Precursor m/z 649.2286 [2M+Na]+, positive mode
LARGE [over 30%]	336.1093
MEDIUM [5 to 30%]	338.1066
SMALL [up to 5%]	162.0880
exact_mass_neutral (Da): 313.1193
What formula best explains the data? C14H20ClN3O3
Q: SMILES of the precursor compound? Cc1c(Cl)c(C(=O)N2CCCCC2CCC(=O)O)nn1C
Which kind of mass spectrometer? Bruker timsTOF Pro 2
Energy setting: 40 eV
Collision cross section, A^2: 242.9
